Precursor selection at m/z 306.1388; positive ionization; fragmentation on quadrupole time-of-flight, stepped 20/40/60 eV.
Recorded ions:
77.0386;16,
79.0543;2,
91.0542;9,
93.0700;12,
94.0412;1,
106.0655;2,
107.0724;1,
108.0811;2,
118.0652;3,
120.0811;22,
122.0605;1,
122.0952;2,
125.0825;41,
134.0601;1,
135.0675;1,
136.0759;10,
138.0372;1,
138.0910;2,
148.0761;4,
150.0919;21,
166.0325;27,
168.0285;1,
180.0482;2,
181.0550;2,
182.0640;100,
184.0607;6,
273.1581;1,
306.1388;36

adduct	[M+H]+
neutral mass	305.1310
formula	C14H19N5OS
precursor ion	C14H20N5OS+
smiles	C=CCn1c(N)nnc1SCc1ncc(C)c(OC)c1C
